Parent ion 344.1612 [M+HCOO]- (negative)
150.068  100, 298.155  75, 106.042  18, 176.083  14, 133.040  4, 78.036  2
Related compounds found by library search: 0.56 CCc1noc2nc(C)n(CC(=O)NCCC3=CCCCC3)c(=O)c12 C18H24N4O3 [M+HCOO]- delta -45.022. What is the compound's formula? C17H21N3O2. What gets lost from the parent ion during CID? CH2O2 (formic acid from the adduct) to 298.155. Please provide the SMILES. c1(CC(C)NC(=O)NCc2ccncc2)cccc(OC)c1. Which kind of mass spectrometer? Bruker timsTOF Pro 2. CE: 20/40/60 eV combined. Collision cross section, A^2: 181.6.
